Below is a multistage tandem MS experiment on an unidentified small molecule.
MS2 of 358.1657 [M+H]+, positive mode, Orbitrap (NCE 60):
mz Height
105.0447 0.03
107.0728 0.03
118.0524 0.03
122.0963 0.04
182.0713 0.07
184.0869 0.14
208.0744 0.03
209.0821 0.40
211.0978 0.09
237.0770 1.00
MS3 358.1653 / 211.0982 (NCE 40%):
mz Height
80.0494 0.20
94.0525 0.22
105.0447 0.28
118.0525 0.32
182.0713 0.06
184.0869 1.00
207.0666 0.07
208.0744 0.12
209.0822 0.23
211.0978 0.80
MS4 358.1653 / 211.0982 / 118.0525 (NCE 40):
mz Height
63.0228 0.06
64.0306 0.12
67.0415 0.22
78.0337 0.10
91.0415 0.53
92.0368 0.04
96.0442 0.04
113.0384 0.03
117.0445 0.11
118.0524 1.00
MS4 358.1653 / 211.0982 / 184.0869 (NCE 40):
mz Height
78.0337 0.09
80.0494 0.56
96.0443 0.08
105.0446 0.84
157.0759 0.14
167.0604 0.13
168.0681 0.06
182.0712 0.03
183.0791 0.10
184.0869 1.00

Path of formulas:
C21H20N5O+, minus C9H9NO gives C12H11N4+, minus C5H5N2 gives C7H6N2+
C21H20N5O+, minus C9H9NO gives C12H11N4+, minus CHN gives C11H10N3+
Formula	C21H19N5O
Smiles	Cc1ccc(NC(=O)Nc2c(-c3ccncc3)nc3ccccn23)cc1C
Name	1-(3,4-DIMETHYLPHENYL)-3-[2-(PYRIDIN-4-YL)IMIDAZO[1,2-A]PYRIDIN-3-YL]UREA
